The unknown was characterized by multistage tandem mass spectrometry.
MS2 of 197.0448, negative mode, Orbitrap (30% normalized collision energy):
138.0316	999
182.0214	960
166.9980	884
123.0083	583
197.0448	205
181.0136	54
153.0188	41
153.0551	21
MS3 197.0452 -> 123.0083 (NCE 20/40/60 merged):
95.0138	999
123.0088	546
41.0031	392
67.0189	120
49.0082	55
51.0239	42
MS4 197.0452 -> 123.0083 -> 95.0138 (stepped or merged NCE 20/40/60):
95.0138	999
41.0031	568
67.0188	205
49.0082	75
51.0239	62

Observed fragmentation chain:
C9H9O5- -(C3H6O2)-> C6H3O3- -(CO)-> C5H3O2-
Which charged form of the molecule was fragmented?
[M-H]-
Suggest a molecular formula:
C9H10O5
Class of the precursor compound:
Benzenoids > Benzene and substituted derivatives
Elucidated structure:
COc1ccc(C(=O)O)c(O)c1OC
Compound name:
2-Hydroxy-3,4-dimethoxybenzoic acid
